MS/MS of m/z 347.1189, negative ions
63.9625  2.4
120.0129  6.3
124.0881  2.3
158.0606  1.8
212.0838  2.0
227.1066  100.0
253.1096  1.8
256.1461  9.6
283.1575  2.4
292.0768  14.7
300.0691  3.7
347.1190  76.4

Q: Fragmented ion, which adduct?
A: [M-H]-
Q: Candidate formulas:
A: C11H23F3N4OS2 (-1.0 ppm), C16H20N4O3S (+1.6 ppm), C12H16N10OS (+9.3 ppm); 87 CHNOPSFCl formulas within 10 ppm
Q: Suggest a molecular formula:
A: C16H20N4O3S
Q: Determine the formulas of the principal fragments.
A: 292.0768 C13H14N3O3S-, 120.0129 C3H6NO2S-
Q: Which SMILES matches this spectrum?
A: Cc1nn(C)c(NC(=O)c2cccc(S(=O)(=O)NC3CC3)c2)c1C
Q: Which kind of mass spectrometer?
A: Bruker timsTOF Pro 2
Q: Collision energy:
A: stepped 20/40/60 eV
Q: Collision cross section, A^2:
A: 186.9
